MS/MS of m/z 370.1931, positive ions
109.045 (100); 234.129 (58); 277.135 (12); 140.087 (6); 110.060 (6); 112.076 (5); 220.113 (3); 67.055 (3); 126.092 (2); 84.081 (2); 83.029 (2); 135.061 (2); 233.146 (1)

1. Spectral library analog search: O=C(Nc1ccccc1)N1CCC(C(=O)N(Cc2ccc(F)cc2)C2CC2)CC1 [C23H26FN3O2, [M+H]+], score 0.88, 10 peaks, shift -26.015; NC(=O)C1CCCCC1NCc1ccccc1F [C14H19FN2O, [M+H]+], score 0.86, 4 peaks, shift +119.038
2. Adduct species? [M+H]+
3. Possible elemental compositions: C21H24FN3O2 (+1.5 ppm), C11H28ClN9OS (+8.7 ppm), C12H28ClN7O4 (-9.0 ppm); 52 CHNOPSFCl formulas within 10 ppm
4. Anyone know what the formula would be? C21H24FN3O2
5. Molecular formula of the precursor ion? C21H25FN3O2+
6. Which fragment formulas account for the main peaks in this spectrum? 277.135 C15H18FN2O2+, 234.129 C14H17FNO+, 220.113 C13H15FNO+, 140.087 C8H11FN+, 112.076 C6H10NO+, 110.060 C6H8NO+, 109.045 C7H6F+
7. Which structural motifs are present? amide, urea, benzene ring, piperidine, aryl fluoride
8. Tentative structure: C1CC(C(=O)N(C)Cc2cccc(F)c2)CCN1C(=O)Nc1ccccc1
9. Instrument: Bruker timsTOF Pro 2
10. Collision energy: 40 eV
11. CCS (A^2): 180.2
